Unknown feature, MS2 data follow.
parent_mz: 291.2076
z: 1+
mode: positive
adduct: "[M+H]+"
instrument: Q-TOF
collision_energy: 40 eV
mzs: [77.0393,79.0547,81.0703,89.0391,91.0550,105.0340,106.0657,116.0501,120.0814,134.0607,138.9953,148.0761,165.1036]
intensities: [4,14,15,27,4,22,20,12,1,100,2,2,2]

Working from [M+H]+: M = 291.2076 - 1.0073 = 290.2003 Da.
Against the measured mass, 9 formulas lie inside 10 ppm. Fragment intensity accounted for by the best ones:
C10H26N8S +0.7 ppm, 13%
C17H26N2O2 +3.1 ppm, 99%
C10H23FN8O +8.4 ppm, 13%
C12H24F2N6 -9.4 ppm, 13%
Given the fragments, C17H26N2O2 is the most plausible formula (+3.1 ppm; RDBE 6).
Top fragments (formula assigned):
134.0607 C8H8NO+, loss of C9H19NO
116.0501 C8H6N+, loss of C9H21NO2
106.0657 C7H8N+, loss of C10H19NO2
105.0340 C7H5O+, loss of C10H22N2O; benzoyl
89.0391 C7H5+, loss of C10H22N2O2
81.0703 C6H9+, loss of C11H18N2O2
79.0547 C6H7+, loss of C11H20N2O2
Pieces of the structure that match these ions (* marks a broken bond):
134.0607 *C(=O)c1ccc(CN)cc1
106.0657 *c1ccc(CN)cc1
105.0340 *C(=O)c1ccc(*)cc1
89.0391 *Cc1ccc(*)cc1
Assigned: 4-(aminomethyl)-N-(3-ethoxy-2,2-dimethylcyclobutyl)-N-methylbenzamide / C17H26N2O2 / CCOC1CC(N(C)C(=O)c2ccc(CN)cc2)C1(C)C
